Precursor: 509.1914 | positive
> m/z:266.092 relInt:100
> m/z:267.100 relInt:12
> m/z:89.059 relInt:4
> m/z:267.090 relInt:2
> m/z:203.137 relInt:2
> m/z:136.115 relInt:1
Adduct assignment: [2M+Na]+. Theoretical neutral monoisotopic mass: 243.1008. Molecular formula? C13H13N3O2. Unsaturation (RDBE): 9. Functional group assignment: amide, phenol, benzene ring, pyrazole. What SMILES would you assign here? c12ccc(O)cc1CN(C(=O)c1cnn(C)c1)C2. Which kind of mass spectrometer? Bruker timsTOF Pro 2. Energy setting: 20/40/60 eV combined. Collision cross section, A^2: 238.1.
